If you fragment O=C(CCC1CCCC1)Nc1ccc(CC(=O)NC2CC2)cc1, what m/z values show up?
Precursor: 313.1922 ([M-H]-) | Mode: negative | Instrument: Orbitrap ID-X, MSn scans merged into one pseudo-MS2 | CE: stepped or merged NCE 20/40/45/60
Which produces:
41.998 (9, CNO-), 106.066 (5, C7H8N-), 132.045 (4, C8H6NO-), 161.034 (2), 189.103 (27, C11H13N2O-), 229.147 (20, C15H19NO-), 230.155 (26, C15H20NO-), 313.192 (100, C19H25N2O2-)
